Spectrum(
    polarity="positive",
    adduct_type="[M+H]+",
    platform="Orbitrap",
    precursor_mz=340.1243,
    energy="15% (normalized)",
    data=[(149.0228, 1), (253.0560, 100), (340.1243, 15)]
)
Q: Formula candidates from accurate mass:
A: C16H22ClN3OS (-0.6 ppm), C10H21ClF3N3O4 (-0.7 ppm), C14H18FN5O2S (+1.5 ppm), C18H23Cl2NO (+4.0 ppm), C17H17N5OS (+4.8 ppm); 29 CHNOPSFCl formulas within 5 ppm
Q: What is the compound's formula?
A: C16H22ClN3OS
Q: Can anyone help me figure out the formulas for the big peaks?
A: 253.0560 C12H14ClN2S+
Q: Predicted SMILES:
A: C1CCCCN1c1c(Cl)cccc1NC(=S)NC(=O)C(C)C
